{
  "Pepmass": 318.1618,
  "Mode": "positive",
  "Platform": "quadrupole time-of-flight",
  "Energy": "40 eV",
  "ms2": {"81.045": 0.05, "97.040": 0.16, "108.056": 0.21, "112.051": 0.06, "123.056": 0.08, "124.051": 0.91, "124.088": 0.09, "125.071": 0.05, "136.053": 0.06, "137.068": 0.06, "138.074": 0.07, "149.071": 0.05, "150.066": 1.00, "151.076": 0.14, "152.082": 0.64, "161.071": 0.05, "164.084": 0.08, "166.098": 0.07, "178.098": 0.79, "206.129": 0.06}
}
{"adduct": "[M+H]+", "neutral_mass": "317.1540", "candidate_formulas": "C17H20FN3O2 (+1.8 ppm), C15H25FNO3P (-3.4 ppm), C11H25ClFN3O4 (+8.7 ppm), C12H18F3N7 (-9.6 ppm); 29 CHNOPSFCl formulas within 10 ppm", "formula": "C17H20FN3O2", "fragments": "178.098 C9H12N3O+; 150.066 C7H8N3O+; 124.051 C5H6N3O+; 108.056 C5H6N3+; 97.040 C4H5N2O+", "name": "2-ethoxy-3-[4-(4-fluorophenoxy)piperidin-1-yl]pyrazine", "smiles": "CCOc1nccnc1N1CCC(Oc2ccc(F)cc2)CC1"}
